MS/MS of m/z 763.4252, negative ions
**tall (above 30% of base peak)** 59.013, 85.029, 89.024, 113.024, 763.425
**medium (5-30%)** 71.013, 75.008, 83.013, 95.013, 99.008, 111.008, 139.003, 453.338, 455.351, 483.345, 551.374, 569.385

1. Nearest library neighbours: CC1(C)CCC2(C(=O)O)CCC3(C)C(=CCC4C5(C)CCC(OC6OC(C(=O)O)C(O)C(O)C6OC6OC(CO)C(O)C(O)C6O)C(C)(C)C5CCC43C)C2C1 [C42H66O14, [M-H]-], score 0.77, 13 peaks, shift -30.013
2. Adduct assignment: [M-H]-
3. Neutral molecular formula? C41H64O13
4. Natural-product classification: Terpenoids / Triterpenoids / Oleanane triterpenoids
5. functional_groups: carboxylic acid, alcohol, glycoside
6. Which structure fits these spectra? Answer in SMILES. CC1(C)CCC2(C(=O)O)CCC3(C)C(=CCC4C5(C)CCC(OC6OC(C(=O)O)C(O)C(OC7OCC(O)C(O)C7O)C6O)C(C)(C)C5CCC43C)C2C1
7. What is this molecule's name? Momordin Ic
8. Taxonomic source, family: Cucurbitaceae
9. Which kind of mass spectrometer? Orbitrap ID-X
10. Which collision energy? stepped or merged NCE 20/45/60
